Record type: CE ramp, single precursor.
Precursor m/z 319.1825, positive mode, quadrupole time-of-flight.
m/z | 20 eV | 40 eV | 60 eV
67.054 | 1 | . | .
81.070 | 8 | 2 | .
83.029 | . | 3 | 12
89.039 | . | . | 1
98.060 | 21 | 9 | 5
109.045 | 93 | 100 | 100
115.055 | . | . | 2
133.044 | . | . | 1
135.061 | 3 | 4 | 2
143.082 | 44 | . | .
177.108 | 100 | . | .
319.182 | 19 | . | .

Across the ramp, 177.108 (C12H14F+) is the base peak at the low end and 109.045 (C7H6F+) at the high end.
Adduct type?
[M+H]+
Determine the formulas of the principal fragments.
177.108 C12H14F+; 143.082 C6H11N2O2+; 109.045 C7H6F+; 98.060 C5H8NO+
Candidate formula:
C18H23FN2O2
Structure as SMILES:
Fc1ccc(C(NC(=O)C2CCC(=O)N2C)C2CCCC2)cc1
